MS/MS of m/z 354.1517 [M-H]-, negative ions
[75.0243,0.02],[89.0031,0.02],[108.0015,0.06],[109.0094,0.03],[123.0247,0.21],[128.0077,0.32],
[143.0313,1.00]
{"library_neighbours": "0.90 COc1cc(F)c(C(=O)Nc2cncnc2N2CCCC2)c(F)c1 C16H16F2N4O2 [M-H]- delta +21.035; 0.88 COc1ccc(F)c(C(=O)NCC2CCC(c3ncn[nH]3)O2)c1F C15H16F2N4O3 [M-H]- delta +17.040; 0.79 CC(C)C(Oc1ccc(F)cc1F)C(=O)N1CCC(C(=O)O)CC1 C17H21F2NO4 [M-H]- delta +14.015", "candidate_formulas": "C18H23F2NO4 (-1.5 ppm), C9H22F5N7S (+3.4 ppm), C19H22ClN5 (+7.3 ppm); 56 CHNOPSFCl formulas within 10 ppm", "formula": "C18H23F2NO4", "precursor_ion": "C18H22F2NO4-", "fragments": "143.0313 C7H5F2O-, 128.0077 C6H2F2O-, 123.0247 C7H4FO-, 108.0015 C6HFO-", "smiles": "CCOC1CC(NC(=O)c2c(F)ccc(OC)c2F)C12CCOCC2", "instrument": "Bruker timsTOF Pro 2", "collision_energy": "20/40/60 eV combined", "ccs": "186.8"}
